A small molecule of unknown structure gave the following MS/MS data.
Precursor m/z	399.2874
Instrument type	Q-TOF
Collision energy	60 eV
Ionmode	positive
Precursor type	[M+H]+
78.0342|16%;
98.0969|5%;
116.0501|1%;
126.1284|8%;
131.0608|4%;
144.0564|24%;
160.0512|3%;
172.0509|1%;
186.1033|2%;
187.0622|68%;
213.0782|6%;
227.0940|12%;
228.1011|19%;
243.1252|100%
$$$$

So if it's [M+H]+, the molecule itself is 399.2874 - 1.0073 = 398.2801 Da.
29 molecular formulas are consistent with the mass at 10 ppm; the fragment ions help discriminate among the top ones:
C14H36ClFN10 +1.1 ppm, 75%
C22H34N6O +1.8 ppm, 100%
C18H39FN2O6 +2.3 ppm, 76%
C22H42N2S2 +3.0 ppm, 87%
m/z 144.0564 is explained by C22H34N6O as C8H6N3+; no subformula of C22H42N2S2 matches it.
In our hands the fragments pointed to C22H34N6O: +1.8 ppm, RDBE 9.
Major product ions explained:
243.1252 C13H15N4O+, loss of C9H20N2
228.1011 C12H12N4O+, loss of C10H23N2
187.0622 C9H7N4O+, loss of C13H28N2
144.0564 C8H6N3+, loss of C14H29N3O
78.0342 C5H4N+, loss of C17H31N5O
Best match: CN(CCC1CCCCN1C)C(=O)Nc1cc(C(C)(C)C)nn1-c1ccccn1 [C22H34N6O]
Without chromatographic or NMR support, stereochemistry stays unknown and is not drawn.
